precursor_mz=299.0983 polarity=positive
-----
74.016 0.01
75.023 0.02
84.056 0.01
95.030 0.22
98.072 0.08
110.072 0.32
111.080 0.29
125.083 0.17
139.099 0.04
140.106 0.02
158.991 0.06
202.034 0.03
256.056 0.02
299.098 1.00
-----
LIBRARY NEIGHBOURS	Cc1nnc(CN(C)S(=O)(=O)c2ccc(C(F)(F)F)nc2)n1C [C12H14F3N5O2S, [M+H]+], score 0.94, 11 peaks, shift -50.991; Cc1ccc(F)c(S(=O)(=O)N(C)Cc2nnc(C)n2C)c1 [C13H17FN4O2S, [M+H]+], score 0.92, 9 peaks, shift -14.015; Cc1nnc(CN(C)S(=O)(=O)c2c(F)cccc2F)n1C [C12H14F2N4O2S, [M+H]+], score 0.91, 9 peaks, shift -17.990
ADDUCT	[M+H]+
NEUTRAL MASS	298.0900
CANDIDATE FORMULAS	C7H10F4N8O (-1.2 ppm), C13H21Cl2FO2 (+2.5 ppm), C12H15FN4O2S (+3.5 ppm), C12H24ClO2PS (-4.3 ppm), C7H15F5N4OS (+7.9 ppm); 47 CHNOPSFCl formulas within 10 ppm
FORMULA	C12H15FN4O2S
FRAGMENTS	158.991 C6H4FO2S+; 98.072 C4H8N3+; 95.030 C6H4F+
SMILES	c1(CN(C)S(=O)(=O)c2cccc(F)c2)nnc(C)n1C
INSTRUMENT	Bruker timsTOF Pro 2
COLLISION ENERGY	20/40/60 eV combined
CCS	163.8
